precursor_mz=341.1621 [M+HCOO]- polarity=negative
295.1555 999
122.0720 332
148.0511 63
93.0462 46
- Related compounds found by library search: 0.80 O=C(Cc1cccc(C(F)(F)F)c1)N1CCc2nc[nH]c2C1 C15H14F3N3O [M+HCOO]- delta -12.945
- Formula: C17H20N4O
- What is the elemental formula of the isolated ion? C18H21N4O3-
- Tentative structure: Cc1nccc(CNC(=O)NCC2(c3ccccc3)CC2)n1
- Name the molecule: 1-[(2-methylpyrimidin-4-yl)methyl]-3-[(1-phenylcyclopropyl)methyl]urea
- MS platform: Bruker timsTOF Pro 2
- CE: stepped 20/40/60 eV
- Collision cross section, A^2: 188.5
